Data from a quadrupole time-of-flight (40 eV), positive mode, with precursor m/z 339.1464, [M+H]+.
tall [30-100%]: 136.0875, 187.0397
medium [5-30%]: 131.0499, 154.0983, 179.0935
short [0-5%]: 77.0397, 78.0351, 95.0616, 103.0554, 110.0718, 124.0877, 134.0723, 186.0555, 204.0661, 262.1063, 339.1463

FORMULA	C18H18N4O3
GROUPS	amide, benzene ring, furan
SMILES	Cc1nc2n(n1)CC(NC(=O)c1ccc(Oc3ccccc3)o1)CC2
